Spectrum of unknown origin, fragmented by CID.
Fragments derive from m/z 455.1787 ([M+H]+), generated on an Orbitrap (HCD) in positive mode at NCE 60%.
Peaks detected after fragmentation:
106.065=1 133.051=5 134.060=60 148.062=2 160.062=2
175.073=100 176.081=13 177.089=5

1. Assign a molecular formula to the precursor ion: C20H23N8O5+
2. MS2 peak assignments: 177.089 C7H9N6+; 175.073 C7H7N6+; 134.060 C8H8NO+
3. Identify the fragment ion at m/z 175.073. C7H7N6+
4. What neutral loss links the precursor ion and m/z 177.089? C13H14N2O5
5. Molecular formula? C20H22N8O5
6. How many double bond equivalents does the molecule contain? 14
7. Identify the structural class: Amino acids, peptides, and analogues
8. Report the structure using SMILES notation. CN(Cc1cnc2nc(N)nc(N)c2n1)c1ccc(C(=O)NC(CCC(=O)O)C(=O)O)cc1
9. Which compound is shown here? methotrexate
